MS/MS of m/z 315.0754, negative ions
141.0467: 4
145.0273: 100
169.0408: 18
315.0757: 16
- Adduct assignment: [M-H]-
- Formula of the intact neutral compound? C17H11F3N2O
- Ion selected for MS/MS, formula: C17H10F3N2O-
- Assign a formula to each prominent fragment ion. 169.0408 C10H5N2O-, 145.0273 C7H4F3-
- Top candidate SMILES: O=C(Nc1cnc2ccccc2c1)c1cccc(C(F)(F)F)c1
- Which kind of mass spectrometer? Bruker timsTOF Pro 2
- Energy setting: 40 eV
- CCS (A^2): 169.4
